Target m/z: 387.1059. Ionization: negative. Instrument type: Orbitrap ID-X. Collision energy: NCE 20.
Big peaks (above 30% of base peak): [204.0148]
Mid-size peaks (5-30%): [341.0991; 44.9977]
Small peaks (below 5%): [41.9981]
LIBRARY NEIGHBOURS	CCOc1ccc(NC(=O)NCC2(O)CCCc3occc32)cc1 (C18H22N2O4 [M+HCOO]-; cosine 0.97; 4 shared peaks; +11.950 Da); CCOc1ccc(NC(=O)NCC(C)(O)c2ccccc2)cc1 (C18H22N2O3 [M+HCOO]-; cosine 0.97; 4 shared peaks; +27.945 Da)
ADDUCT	[M+HCOO]-
FORMULA	C15H22N2O3S2
GROUPS	alcohol, urea, thioether, benzene ring
SMILES	CCOc1ccccc1NC(=O)NCC1(O)CSCCSC1
